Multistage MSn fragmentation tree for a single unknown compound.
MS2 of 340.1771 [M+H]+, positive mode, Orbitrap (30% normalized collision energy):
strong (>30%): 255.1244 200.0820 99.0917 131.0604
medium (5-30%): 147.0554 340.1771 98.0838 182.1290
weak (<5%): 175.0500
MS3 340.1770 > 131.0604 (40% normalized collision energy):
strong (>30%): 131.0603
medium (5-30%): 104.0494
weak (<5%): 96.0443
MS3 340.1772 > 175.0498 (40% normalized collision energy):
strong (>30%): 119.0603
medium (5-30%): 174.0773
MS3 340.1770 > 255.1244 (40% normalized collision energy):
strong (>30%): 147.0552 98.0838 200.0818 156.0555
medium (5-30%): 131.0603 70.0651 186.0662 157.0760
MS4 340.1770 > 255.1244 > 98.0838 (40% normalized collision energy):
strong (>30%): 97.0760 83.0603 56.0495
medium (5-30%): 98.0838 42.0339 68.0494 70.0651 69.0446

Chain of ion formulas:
C18H22N5O2+ -(C10H15N3O2)-> C8H7N2+
C18H22N5O2+ -(C4H7NO)-> C14H15N4O+ -(C9H5N2O)-> C5H10N2+
{"formula": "C18H21N5O2", "smiles": "O=C(CN1CCN(C(=O)c2nccc3cccnc23)CC1)NCC=C"}
